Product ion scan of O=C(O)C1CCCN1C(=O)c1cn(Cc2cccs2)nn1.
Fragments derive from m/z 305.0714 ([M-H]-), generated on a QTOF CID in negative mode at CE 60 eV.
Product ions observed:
| m/z | rel. int. |
|---|---|
| 82.996 | 85 |
| 95.013 | 20 |
| 106.997 | 8 |
| 109.038 | 5 |
| 110.024 | 93 |
| 114.055 | 60 |
| 137.069 | 12 |
| 138.054 | 100 |
Ion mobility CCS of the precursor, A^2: 234.2
